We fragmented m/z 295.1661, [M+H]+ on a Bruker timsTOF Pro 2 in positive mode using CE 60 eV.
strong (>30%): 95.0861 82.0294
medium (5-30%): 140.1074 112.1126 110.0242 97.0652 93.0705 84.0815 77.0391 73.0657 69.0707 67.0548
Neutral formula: C15H22N2O4
In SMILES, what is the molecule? CCOC(=O)C1CCC(C)N(C(=O)Cc2ccon2)C1C
Identity: rac-ethyl (2R,3R,6S)-2,6-dimethyl-1-[2-(1,2-oxazol-3-yl)acetyl]piperidine-3-carboxylate
